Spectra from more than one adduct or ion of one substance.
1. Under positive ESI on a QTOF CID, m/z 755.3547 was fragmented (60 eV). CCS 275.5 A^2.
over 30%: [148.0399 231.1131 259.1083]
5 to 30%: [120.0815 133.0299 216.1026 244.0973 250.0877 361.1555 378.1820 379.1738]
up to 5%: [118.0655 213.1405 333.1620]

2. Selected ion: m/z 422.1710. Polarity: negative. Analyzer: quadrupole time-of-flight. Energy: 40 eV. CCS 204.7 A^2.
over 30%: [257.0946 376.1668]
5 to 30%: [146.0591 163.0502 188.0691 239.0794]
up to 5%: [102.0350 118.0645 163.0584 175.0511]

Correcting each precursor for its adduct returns 377.1737 from 755.3547 as [2M+H]+, 377.1728 from 422.1710 as [M+HCOO]-.
Formula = C22H23N3O3
Fragments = from the [M+HCOO]- precursor, 376.1668 C22H22N3O3-; 257.0946 C14H13N2O3-; 163.0502 C8H7N2O2-; 118.0645 C8H8N-; 102.0350 C7H4N-
Smiles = NC(=O)c1cccc(C(=O)N2CCC(C(=O)N3CCc4ccccc43)CC2)c1
